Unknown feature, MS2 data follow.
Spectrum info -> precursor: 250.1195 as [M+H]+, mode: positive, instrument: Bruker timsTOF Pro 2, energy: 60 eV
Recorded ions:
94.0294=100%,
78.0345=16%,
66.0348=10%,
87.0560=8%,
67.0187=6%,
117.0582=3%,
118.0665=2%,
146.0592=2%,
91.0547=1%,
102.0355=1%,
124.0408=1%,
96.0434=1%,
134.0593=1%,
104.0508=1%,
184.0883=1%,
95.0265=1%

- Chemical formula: C12H15N3O3
- So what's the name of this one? 2-[3-(methoxymethyl)-1,2,4-oxadiazol-5-yl]-3-(propan-2-yloxy)pyridine
- Annotation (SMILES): COCc1noc(-c2ncccc2OC(C)C)n1
